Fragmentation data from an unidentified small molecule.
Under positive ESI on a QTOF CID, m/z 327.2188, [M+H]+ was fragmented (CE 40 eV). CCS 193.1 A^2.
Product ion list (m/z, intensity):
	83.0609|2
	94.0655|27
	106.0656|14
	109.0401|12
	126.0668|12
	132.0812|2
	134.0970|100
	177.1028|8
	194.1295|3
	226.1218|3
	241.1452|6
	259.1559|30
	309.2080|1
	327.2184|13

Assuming [M+H]+, subtracting the adduct gives 327.2188 - 1.0073 = 326.2115 Da for the neutral.
Candidate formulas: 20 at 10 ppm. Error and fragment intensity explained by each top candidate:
C16H27FN4O2 -0.9 ppm, 81%
C17H31N2O2P -2.4 ppm, 75%
C19H26N4O +2.6 ppm, 100%
C16H30N4OS -7.7 ppm, 81%
Of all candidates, C19H26N4O explains the product ions best (+2.6 ppm, RDBE 9).
The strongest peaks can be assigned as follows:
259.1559 C14H19N4O+, loss of C5H8
177.1028 C10H13N2O+, loss of C9H14N2
134.0970 C9H12N+, loss of C10H15N3O
126.0668 C5H8N3O+, loss of C14H19N
109.0401 C5H5N2O+, loss of C14H22N2
106.0656 C7H8N+, loss of C12H19N3O
94.0655 C6H8N+, loss of C13H19N3O
The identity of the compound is Cc1ccc(C(C)(C)NC(=O)c2cnn(C3CCCC3)c2C)cn1, formula C19H26N4O.
Similar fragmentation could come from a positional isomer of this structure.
